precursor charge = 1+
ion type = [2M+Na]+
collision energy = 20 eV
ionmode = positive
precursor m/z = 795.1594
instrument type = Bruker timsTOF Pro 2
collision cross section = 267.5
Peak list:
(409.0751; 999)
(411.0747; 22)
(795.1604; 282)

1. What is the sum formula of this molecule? C18H15FN4O3S
